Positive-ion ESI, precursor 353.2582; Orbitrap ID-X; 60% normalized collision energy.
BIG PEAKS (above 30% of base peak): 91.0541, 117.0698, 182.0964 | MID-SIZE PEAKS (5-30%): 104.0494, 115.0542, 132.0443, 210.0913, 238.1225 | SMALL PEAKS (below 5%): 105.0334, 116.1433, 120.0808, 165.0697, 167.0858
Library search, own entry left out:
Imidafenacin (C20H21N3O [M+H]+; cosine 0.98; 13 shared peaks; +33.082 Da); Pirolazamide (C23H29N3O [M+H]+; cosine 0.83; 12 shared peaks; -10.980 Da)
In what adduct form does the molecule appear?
[M]+
Neutral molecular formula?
C23H33N2O+
Fragment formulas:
238.1225 C16H16NO+, 210.0913 C14H12NO+, 182.0964 C13H12N+, 132.0443 C8H6NO+, 104.0494 C7H6N+
Which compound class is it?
Benzenoids > Benzene and substituted derivatives > Diphenylmethanes
Which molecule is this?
isopropamide
Elucidated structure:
c1ccccc1C(CC[N+](C)(C(C)C)C(C)C)(C(N)=O)c1ccccc1
